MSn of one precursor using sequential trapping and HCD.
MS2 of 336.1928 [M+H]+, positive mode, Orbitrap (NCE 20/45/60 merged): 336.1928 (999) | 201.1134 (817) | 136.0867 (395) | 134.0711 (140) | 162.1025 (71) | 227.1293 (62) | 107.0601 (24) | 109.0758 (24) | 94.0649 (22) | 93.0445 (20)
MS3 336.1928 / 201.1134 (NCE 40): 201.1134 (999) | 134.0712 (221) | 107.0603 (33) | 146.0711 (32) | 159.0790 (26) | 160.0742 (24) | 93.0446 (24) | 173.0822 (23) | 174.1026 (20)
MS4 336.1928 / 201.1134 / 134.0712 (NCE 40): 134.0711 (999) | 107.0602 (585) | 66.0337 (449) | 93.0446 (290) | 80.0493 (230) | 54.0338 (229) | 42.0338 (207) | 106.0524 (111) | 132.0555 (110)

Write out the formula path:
C18H22N7+, minus C7H9N3 gives C11H13N4+, minus C4H5N gives C7H8N3+
1. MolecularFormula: C18H21N7
2. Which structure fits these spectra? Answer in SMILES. Cc1ccnc(N2CCN(c3nccn4nc(C5CC5)cc34)CC2)n1
